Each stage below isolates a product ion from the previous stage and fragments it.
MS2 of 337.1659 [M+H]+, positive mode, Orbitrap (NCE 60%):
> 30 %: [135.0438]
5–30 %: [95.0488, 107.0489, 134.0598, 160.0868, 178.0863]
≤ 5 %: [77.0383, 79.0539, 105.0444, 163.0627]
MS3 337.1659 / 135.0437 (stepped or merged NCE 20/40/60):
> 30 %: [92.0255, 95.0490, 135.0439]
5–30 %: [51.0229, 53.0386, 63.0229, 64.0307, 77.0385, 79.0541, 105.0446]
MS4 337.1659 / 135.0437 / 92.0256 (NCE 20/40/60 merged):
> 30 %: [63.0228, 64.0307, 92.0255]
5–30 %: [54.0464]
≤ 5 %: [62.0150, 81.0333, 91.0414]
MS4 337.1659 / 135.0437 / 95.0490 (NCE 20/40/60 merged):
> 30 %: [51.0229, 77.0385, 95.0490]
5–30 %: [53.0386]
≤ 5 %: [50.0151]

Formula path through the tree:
C19H21N4O2+, minus C11H14N4 gives C8H7O2+, minus C2H3O gives C6H4O+
C19H21N4O2+, minus C11H14N4 gives C8H7O2+, minus C2O gives C6H7O+
1. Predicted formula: C19H20N4O2
2. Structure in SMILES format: COc1ccccc1C(=O)NCCn1nc(-c2cccnc2)cc1C
